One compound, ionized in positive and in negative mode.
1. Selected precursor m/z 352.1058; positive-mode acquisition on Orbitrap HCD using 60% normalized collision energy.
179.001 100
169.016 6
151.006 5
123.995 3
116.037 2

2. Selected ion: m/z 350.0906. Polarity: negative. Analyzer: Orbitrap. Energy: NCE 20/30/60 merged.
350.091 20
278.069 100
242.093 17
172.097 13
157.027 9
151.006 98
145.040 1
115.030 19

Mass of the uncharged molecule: 351.0985 from 352.1058 as [M+H]+; 351.0979 from 350.0906 as [M-H]-.
Question: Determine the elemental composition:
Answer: C16H18ClN3O4
Question: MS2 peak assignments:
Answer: from the [M-H]- precursor, 278.069 C13H13ClN3O2-; 242.093 C13H12N3O2-; 172.097 C8H14NO3-; 151.006 C7H4ClN2-; 115.030 C7H3N2-
Question: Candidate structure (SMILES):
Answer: O=C(O)CCN(CC1CCCO1)C(=O)c1cnn2cccc(Cl)c12
